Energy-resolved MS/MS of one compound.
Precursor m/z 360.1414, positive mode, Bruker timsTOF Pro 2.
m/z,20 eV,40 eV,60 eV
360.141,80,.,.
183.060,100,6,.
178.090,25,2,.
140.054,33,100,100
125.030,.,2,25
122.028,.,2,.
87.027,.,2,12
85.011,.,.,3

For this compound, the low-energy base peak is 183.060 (C8H11N2OS+) and the high-energy base peak is 140.054 (C7H10NS+).
{"adduct": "[M+H]+", "fragments": "183.060 C8H11N2OS+; 178.090 C7H16NO2S+; 140.054 C7H10NS+; 125.030 C6H7NS+; 87.027 C4H7S+", "formula": "C15H25N3O3S2", "smiles": "CCc1cnc(C(C)NC(=O)N2CCC(C)(C)S(=O)(=O)CC2)s1"}
